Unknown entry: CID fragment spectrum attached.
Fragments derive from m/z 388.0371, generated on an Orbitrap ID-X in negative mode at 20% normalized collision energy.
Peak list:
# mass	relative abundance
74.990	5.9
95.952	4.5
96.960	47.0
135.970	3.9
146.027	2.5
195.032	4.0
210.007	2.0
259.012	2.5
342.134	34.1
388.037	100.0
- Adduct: [M-H]-
- What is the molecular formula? C11H19NO10S2
- Compound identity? Progoitrin
- What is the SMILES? C=CC(O)CC(=NOS(=O)(=O)O)SC1OC(CO)C(O)C(O)C1O
- Known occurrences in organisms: Brassica napus, Brassica oleracea, Brassica rapa and others
